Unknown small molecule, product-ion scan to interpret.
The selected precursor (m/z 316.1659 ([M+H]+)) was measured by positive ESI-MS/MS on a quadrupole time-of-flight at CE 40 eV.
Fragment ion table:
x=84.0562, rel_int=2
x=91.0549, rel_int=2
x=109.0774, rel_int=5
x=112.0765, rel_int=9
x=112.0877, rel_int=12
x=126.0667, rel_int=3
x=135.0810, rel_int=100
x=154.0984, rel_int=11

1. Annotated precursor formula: C17H22N3O3+
2. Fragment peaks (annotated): 154.0984 C7H12N3O+, 135.0810 C9H11O+, 112.0877 C5H10N3+, 112.0765 C6H10NO+, 109.0774 C6H9N2+
3. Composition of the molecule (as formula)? C17H21N3O3
4. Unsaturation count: 9
5. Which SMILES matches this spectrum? Cc1cc(OC)ccc1Cc1nc(C2CC(=O)N(CC)C2)no1
